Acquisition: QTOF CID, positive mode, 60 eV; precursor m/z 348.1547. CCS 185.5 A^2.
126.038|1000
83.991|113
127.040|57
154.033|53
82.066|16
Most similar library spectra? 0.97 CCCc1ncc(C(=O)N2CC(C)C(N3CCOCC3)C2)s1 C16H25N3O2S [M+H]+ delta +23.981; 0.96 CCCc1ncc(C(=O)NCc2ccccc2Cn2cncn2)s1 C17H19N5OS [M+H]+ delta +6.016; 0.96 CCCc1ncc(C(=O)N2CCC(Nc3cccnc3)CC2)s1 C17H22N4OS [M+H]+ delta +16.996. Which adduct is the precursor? [M+H]+. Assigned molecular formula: C18H22FN3OS. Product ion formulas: 154.033 C7H8NOS+; 126.038 C6H8NS+; 83.991 C3H2NS+. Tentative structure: CCCc1ncc(C(=O)N2CCC(Nc3ccc(F)cc3)CC2)s1.
